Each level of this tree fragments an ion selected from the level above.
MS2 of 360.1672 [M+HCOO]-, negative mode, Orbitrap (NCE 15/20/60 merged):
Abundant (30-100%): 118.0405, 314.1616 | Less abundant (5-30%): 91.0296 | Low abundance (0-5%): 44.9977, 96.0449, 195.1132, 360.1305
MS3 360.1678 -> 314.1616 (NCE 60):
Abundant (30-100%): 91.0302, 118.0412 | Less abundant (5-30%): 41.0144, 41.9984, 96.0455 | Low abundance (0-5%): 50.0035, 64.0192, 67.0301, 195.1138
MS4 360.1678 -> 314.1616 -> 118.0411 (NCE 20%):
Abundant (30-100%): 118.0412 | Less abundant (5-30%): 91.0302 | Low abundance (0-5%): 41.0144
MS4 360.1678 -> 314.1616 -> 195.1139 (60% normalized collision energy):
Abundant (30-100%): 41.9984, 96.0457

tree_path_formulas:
C17H22N5O4- -(CH2O2)-> C16H20N5O2- -(C10H16N2O2)-> C6H4N3-
C17H22N5O4- -(CH2O2)-> C16H20N5O2- -(C6H5N3)-> C10H15N2O2-
FORMULA	C16H21N5O2
SMILES	CC(C)C(NC(=O)C1CCCC(=O)N1)c1nnc2ccccn12
